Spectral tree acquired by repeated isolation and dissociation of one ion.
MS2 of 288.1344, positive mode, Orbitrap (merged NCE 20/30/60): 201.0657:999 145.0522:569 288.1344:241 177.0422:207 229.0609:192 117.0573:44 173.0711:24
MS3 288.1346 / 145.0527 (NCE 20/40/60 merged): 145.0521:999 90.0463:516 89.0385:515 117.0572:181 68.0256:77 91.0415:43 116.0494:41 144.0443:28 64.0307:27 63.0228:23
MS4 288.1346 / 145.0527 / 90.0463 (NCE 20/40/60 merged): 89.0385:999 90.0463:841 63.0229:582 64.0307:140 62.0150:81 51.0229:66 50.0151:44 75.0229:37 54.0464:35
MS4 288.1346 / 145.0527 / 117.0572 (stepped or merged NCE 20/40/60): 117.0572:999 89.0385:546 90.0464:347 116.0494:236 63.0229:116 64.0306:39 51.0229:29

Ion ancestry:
C15H18N3O3+, minus C6H11N2O2 gives C9H7NO+, minus C2HNO gives C7H6+
C15H18N3O3+, minus C6H11N2O2 gives C9H7NO+, minus CO gives C8H7N+
ADDUCT	[M+H]+
FORMULA	C15H17N3O3
SMILES	CC(C)NC(=O)CNC(=O)c1ccnc(-c2ccco2)c1
